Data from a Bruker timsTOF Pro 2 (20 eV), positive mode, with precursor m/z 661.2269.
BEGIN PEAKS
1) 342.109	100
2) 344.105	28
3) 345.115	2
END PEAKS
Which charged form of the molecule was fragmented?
[2M+Na]+
Anyone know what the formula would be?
C15H18ClN5O
